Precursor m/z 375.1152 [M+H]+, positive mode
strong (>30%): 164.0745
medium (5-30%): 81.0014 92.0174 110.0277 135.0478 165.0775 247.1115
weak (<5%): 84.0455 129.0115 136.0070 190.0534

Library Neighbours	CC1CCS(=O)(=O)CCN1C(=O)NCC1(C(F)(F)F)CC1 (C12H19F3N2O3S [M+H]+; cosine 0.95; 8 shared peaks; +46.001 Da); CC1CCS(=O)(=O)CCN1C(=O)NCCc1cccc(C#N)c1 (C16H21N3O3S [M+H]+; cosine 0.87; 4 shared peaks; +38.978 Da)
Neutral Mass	374.1067
Candidate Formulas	C17H18F4N2OS (+0.9 ppm), C13H18N4O9 (+1.5 ppm), C21H20ClFO3 (-1.5 ppm), C16H23ClN2O4S (+3.3 ppm), C27H15FO (-7.4 ppm); 136 CHNOPSFCl formulas within 10 ppm
Formula	C16H23ClN2O4S
Fragments	247.1115 C10H19N2O3S+, 164.0745 C6H14NO2S+, 135.0478 C5H11O2S+, 92.0174 C2H6NOS+, 81.0014 CH5O2S+
Smiles	CC(CNC(=O)N1CCS(=O)(=O)CCC1C)Oc1ccc(Cl)cc1
Instrument	Bruker timsTOF Pro 2
Collision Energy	40 eV
Ccs	186.8
